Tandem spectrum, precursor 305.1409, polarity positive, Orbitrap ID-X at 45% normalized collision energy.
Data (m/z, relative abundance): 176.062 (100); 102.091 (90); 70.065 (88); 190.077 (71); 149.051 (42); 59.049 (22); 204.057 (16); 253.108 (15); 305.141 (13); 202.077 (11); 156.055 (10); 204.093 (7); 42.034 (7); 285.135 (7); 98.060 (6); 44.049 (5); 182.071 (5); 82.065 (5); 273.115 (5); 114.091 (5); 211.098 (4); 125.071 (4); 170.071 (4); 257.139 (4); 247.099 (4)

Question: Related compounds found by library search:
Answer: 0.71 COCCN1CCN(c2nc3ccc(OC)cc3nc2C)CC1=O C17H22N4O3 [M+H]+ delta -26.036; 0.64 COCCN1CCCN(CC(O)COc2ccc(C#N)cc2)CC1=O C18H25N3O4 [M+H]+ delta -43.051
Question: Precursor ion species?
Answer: [M+H]+
Question: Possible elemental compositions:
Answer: C15H17FN4O2 (+0.2 ppm), C11H22F2O7 (+0.9 ppm), C12H21ClF4N2 (+2.3 ppm), C10H20F4N4S (-2.8 ppm), C14H21FO6 (+4.6 ppm); 16 CHNOPSFCl formulas within 5 ppm
Question: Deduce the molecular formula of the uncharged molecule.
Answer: C15H17FN4O2
Question: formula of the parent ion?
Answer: C15H18FN4O2+
Question: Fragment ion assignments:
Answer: 253.108 C14H13N4O+, 204.057 C10H7FN3O+, 190.077 C10H9FN3+, 176.062 C9H7FN3+, 149.051 C8H6FN2+, 102.091 C5H12NO+, 70.065 C4H8N+, 59.049 C3H7O+
Question: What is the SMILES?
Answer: COCCN1CCN(c2ncnc3cccc(F)c23)CC1=O
